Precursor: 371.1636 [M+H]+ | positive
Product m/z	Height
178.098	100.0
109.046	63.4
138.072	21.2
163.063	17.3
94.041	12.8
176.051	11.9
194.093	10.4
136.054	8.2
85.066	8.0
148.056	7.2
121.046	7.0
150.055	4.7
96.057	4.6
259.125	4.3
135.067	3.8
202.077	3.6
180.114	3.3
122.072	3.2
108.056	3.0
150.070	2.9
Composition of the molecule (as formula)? C18H19FN6O2
Which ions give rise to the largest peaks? 194.093 C9H12N3O2+; 180.114 C9H14N3O+; 109.046 C7H6F+; 85.066 C5H9O+
Informative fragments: 109.046 = fluorobenzyl
Structure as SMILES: O=C(Nc1cnn(CC2CCCO2)c1)c1cn(Cc2cccc(F)c2)nn1
Which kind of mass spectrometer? Bruker timsTOF Pro 2
CE: 40 eV
CCS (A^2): 199.9
